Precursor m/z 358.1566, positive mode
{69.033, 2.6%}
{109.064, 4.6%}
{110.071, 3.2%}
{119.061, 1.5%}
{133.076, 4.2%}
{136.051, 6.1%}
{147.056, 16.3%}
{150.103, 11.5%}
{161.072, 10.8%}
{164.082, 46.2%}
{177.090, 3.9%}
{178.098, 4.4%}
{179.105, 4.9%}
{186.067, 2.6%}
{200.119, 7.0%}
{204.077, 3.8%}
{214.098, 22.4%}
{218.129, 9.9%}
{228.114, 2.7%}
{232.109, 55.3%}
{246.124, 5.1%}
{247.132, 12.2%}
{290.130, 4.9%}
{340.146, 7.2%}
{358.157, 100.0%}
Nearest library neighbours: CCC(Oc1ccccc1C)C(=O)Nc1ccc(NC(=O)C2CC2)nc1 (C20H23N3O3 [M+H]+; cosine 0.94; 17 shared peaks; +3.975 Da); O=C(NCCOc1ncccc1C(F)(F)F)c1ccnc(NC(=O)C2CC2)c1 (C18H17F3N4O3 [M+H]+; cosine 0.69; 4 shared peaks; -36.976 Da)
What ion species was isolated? [M+H]+
Neutral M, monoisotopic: 357.1489
Possible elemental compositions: C19H20FN3O3 (+1.3 ppm), C11H21F6N3O3 (+1.7 ppm), C7H20F5N9S (+3.0 ppm), C17H17F2N7 (-5.7 ppm), C14H29ClNO5P (+6.0 ppm); 67 CHNOPSFCl formulas within 10 ppm
Elemental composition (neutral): C19H20FN3O3
Precursor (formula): C19H21FN3O3+
Major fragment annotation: 340.146 C19H19FN3O2+; 290.130 C15H17FN3O2+; 246.124 C13H16N3O2+; 218.129 C12H16N3O+; 164.082 C8H10N3O+; 150.103 C8H12N3+; 147.056 C8H7N2O+; 136.051 C6H6N3O+
Any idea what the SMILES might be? CCC(Oc1ccccc1F)C(=O)Nc1ccc(NC(=O)C2CC2)nc1
Which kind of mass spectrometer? Bruker timsTOF Pro 2
Energy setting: stepped 20/40/60 eV
CCS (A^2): 192.0
